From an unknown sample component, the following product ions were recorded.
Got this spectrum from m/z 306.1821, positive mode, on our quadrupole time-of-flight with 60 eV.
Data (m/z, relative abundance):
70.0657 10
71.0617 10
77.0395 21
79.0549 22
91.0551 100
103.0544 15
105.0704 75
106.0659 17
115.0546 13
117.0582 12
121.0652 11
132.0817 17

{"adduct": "[M+H]+", "formula": "C16H23N3O3", "groups": "amide; methoxy; urea; benzene ring; piperazine", "smiles": "CCNC(=O)N1CCN(C(=O)C(OC)c2ccccc2)CC1"}
